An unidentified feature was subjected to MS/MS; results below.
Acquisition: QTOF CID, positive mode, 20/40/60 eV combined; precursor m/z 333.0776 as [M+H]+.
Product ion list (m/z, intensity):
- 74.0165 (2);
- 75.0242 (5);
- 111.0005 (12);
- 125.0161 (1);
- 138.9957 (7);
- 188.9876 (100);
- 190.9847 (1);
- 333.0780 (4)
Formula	C14H18Cl2N2O3
Smiles	COc1cc(Cl)c(CN2CCOC(C)C2C(N)=O)cc1Cl
